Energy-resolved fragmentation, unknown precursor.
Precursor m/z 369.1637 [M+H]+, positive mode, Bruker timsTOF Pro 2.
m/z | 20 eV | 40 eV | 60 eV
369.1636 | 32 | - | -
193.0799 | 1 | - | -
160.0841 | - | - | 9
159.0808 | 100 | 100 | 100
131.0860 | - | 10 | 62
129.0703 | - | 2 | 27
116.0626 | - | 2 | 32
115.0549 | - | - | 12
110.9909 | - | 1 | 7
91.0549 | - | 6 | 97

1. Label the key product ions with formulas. 159.0808 C11H11O+; 131.0860 C10H11+; 129.0703 C10H9+; 116.0626 C9H8+; 115.0549 C9H7+; 91.0549 C7H7+
2. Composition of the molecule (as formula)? C21H24N2O2S
3. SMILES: O=C(c1ccc2c(c1)CCCC2)N1CCCN(C(=O)c2cccs2)CC1
